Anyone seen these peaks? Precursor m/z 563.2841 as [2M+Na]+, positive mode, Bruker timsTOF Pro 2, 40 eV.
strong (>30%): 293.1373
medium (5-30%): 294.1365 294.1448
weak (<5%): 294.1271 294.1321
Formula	C15H18N4O
Precursor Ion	C30H36N8NaO2+
Fragments	293.1373 C15H18N4NaO+
